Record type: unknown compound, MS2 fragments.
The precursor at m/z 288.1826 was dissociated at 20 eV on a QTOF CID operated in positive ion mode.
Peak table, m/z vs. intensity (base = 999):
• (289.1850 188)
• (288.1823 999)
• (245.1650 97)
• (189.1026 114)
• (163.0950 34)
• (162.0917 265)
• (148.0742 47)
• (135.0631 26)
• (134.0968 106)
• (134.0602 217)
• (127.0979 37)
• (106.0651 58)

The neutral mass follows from [M+H]+ as 288.1826 - 1.0073 = 287.1753 Da.
We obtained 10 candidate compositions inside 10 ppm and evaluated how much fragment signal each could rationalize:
C7H23ClFN9 +1.5 ppm, 31%
C12H22FN5O2 -1.5 ppm, 25%
C15H21N5O +2.5 ppm, 79%
C13H26N3O2P -3.3 ppm, 25%
Highest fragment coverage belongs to C15H21N5O, which deviates by +2.5 ppm and has RDBE 8.
MS2 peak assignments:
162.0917 C10H12NO+, loss of C5H10N4
148.0742 C9H10NO+, loss of C6H12N4
134.0968 C9H12N+, loss of C6H10N4O
134.0602 C8H8NO+, loss of C7H14N4
106.0651 C7H8N+, loss of C8H14N4O
Fragmentation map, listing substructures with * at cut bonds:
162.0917 *CC(=O)Nc1ccc(CC)cc1
148.0742 *C(=O)Nc1ccc(CC)cc1
106.0651 *Cc1ccc(N*)cc1
The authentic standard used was 2-(5-tert-butyl-1H-1,2,3,4-tetrazol-1-yl)-N-(4-ethylphenyl)acetamide, C15H21N5O, SMILES CCc1ccc(NC(=O)Cn2nnnc2C(C)(C)C)cc1.
